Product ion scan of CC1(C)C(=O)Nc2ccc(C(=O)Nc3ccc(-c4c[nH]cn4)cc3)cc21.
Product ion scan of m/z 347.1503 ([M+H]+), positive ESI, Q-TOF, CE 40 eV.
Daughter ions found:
[145.053, 34], [158.072, 40] (C9H8N3+), [159.079, 34], [173.048, 169], [174.055, 177] (C10H8NO2+), [186.067, 30] (C10H8N3O+), [188.071, 1000] (C11H10NO2+), [319.156, 49] (C19H19N4O+), [329.141, 22] (C20H17N4O+), [331.120, 25] (C19H15N4O2+), [332.127, 36] (C19H16N4O2+), [347.151, 114] (C20H19N4O2+)
